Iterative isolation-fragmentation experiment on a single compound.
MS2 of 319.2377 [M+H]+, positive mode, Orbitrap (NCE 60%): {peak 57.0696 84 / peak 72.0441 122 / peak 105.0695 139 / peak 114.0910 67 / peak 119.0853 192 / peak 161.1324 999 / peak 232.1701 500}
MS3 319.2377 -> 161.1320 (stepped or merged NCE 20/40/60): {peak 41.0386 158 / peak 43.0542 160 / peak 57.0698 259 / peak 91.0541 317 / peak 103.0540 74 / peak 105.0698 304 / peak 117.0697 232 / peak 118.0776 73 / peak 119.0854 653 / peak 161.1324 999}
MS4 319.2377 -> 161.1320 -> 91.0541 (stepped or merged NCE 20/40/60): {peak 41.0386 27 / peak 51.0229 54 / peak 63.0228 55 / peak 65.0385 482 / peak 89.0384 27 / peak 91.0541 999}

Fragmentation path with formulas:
C19H31N2O2+ -(C7H14N2O2)-> C12H17+ -(C5H10)-> C7H7+
Proposed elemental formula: C19H30N2O2. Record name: 2-[4-(2-methylpropyl)phenyl]-N-[2-(morpholin-4-yl)ethyl]propanamide. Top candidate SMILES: CC(C)Cc1ccc(C(C)C(=O)NCCN2CCOCC2)cc1.
